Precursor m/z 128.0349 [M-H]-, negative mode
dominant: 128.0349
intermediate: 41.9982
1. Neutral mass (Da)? 129.0426
2. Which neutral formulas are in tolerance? C5H7NO3 (-3.2 ppm)
3. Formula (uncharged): C5H7NO3
4. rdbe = 3
5. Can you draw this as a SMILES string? O=C1CCC(C(=O)O)N1
6. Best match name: L-Pyroglutamic acid
7. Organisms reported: Caenorhabditis elegans, Panax ginseng, Homo sapiens and 2 more
8. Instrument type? Orbitrap ID-X
9. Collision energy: NCE 30%
